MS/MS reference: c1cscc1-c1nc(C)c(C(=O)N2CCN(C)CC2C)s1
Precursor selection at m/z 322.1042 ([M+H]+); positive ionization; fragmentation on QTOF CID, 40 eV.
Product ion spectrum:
mass/charge: 126.9674 138.9674 141.1027 179.9942 181.9974 207.9893 209.9853 322.1044
Relative: 20 12 11 100 17 94 11 11
